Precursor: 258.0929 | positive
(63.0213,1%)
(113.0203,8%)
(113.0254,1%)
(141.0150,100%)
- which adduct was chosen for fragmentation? [M+H]+
- Candidate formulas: C7H14ClF2N5O (+0.5 ppm), C8H12FN7S (-1.0 ppm), C6H14F2N5O2P (+1.2 ppm), C12H13F2NO3 (-2.8 ppm), C9H14F3NO4 (-7.3 ppm); 20 CHNOPSFCl formulas within 10 ppm
- Anyone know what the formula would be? C12H13F2NO3
- Assign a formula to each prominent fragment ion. 141.0150 C7H3F2O+, 113.0203 C6H3F2+
- Can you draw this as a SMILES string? CC(C)C(NC(=O)c1c(F)cccc1F)C(=O)O
- Instrument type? Bruker timsTOF Pro 2
- Which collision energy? 40 eV
- Collision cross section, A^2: 148.8
